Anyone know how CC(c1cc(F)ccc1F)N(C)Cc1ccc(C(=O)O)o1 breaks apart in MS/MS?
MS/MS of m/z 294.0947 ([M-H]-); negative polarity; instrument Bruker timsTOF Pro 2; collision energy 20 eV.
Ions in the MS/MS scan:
strong (>30%): 230.0987 [C14H13FNO-] 250.1043 [C14H14F2NO-]
medium (5-30%): 113.0200 [C6H3F2-] 136.0767 [C8H10NO-] 141.0526 [C8H7F2-] 210.0720 [C14H9FN-]
weak (<5%): 215.0754 [C13H10FNO-] 294.0936 [C15H14F2NO3-]
